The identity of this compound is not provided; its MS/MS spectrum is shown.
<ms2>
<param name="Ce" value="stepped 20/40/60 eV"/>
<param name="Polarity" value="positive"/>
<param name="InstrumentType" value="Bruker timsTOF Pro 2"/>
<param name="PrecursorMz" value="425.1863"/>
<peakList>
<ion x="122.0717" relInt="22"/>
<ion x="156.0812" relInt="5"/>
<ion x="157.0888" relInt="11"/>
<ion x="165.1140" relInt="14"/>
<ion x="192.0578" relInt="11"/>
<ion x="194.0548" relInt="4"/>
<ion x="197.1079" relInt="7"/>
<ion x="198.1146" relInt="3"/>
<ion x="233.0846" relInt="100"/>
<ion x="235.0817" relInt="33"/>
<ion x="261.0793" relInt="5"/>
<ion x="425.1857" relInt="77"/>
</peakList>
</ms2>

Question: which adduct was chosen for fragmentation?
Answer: [M+H]+
Question: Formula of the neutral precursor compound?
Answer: C22H25ClN6O
Question: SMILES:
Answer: Cc1ccc(-n2nc(C)c(CC(=O)N3CCN(c4ncccn4)CC3)c2C)cc1Cl
